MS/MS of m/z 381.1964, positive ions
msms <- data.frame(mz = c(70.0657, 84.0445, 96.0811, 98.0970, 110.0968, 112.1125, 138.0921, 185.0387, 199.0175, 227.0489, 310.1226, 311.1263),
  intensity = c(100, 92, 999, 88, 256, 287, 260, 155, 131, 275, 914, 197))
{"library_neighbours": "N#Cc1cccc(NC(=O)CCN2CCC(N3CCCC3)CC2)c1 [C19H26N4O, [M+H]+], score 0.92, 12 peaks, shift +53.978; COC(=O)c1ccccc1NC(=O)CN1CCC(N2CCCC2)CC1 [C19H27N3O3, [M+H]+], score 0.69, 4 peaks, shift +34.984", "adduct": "[M+H]+", "formula": "C18H28N4O3S", "fragments": "310.1226 C14H20N3O3S+; 138.0921 C8H12NO+; 112.1125 C7H14N+; 110.0968 C7H12N+; 96.0811 C6H10N+", "diagnostic_ions": "70.0657 = pyrrolinium (proline/pyrrolidine immonium)", "groups": "amide; tertiary amine; sulfonamide; benzene ring; piperidine; pyrrolidine", "smiles": "NS(=O)(=O)c1cccc(NC(=O)CCN2CCC(N3CCCC3)CC2)c1", "instrument": "Bruker timsTOF Pro 2", "collision_energy": "40 eV", "ccs": "183.8"}
